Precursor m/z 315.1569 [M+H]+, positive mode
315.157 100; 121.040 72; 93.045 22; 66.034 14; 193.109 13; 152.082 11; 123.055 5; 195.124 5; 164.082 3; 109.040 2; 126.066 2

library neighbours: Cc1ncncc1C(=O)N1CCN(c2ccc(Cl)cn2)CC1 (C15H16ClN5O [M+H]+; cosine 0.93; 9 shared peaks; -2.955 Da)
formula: C15H18N6O2
fragments: 193.109 C9H13N4O+; 152.082 C7H10N3O+; 121.040 C6H5N2O+; 93.045 C5H5N2+; 66.034 C4H4N+
smiles: COc1ccnc(N2CCN(C(=O)c3cncnc3C)CC2)n1
instrument: Bruker timsTOF Pro 2
collision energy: stepped 20/40/60 eV
ccs: 175.6
